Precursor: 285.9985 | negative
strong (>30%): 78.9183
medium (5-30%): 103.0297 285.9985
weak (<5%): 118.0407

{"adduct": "[M-H]-", "formula": "C13H10BrN3", "fragments": "103.0297 C6H3N2-; 78.9183 Br-", "smiles": "N#Cc1ccc(NCc2cccc(Br)c2)cn1", "instrument": "Orbitrap ID-X", "collision_energy": "NCE 30%"}
